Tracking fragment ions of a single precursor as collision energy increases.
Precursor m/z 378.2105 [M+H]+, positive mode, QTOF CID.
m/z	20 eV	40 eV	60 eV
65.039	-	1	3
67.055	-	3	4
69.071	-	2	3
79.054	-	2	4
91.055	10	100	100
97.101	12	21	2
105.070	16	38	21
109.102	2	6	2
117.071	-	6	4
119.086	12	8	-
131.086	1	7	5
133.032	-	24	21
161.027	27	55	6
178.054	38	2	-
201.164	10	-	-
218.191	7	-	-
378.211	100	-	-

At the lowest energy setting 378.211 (C21H32NO3S+) is the base peak; at the highest, 91.055 (C7H7+) is.
fragments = 201.164 C15H21+; 178.054 C6H12NO3S+; 161.027 C6H9O3S+; 133.032 C5H9O2S+; 119.086 C9H11+; 105.070 C8H9+; 97.101 C7H13+; 91.055 C7H7+
formula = C21H31NO3S
name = N-(1-cyclohexyl-3-phenylpropan-2-yl)-2-(1,1-dioxo-1lambda6-thiolan-3-yl)acetamide
smiles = O=C(CC1CCS(=O)(=O)C1)NC(Cc1ccccc1)CC1CCCCC1
